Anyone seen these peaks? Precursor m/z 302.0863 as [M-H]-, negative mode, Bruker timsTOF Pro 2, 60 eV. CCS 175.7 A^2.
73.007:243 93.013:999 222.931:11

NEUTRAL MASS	303.0932
CANDIDATE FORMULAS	C11H20F3NOS2 (-0.9 ppm), C14H11F2N5O (+1.4 ppm), C7H19FN5O3PS (+1.8 ppm), C10H18N5O2PS (+5.6 ppm), C8H14ClN9O2 (-7.7 ppm); 44 CHNOPSFCl formulas within 10 ppm
FORMULA	C14H11F2N5O
PRECURSOR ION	C14H10F2N5O-
FRAGMENTS	93.013 C6H2F-, 73.007 C6H-
GROUPS	amide; nitrile; benzene ring; aryl fluoride
SMILES	N#Cc1nccnc1NCCNC(=O)c1c(F)cccc1F
